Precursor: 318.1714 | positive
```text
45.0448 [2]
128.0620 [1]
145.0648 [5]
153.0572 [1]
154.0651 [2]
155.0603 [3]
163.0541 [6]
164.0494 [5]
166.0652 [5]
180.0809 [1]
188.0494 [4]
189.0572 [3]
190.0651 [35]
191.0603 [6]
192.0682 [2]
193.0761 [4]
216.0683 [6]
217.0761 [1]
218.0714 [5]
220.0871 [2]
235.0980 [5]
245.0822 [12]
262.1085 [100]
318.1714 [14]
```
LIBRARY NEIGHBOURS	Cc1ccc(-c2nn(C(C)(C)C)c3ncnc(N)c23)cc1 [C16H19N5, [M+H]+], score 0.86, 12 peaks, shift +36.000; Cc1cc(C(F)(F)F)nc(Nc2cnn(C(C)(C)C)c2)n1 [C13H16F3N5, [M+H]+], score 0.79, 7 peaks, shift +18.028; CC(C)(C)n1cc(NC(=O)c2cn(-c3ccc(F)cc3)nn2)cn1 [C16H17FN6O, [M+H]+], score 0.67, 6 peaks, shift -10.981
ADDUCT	[M+H]+
FORMULA	C19H19N5
FRAGMENTS	262.1085 C15H12N5+, 245.0822 C15H9N4+
SMILES	CC(C)(C)n1nc(-c2cccc3ccccc23)c2c(N)ncnc21
INSTRUMENT	Orbitrap ID-X, MSn scans merged into one pseudo-MS2
COLLISION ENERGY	stepped or merged NCE 20/30/40/60
